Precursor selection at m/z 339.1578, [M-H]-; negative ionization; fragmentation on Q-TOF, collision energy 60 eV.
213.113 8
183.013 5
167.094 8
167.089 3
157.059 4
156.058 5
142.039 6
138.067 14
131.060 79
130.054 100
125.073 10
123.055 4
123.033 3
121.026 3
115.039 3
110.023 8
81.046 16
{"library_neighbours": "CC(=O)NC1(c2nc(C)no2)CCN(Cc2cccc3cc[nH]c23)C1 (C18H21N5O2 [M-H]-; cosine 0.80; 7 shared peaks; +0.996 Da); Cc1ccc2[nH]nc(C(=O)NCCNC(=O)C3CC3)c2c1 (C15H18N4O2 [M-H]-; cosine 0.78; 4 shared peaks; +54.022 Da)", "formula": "C17H20N6O2", "groups": "amide, tertiary amine, benzene ring, pyrrolidine, pyrazole", "smiles": "CC(=O)NC1(c2nc(C)no2)CCN(Cc2ccc3cn[nH]c3c2)C1"}
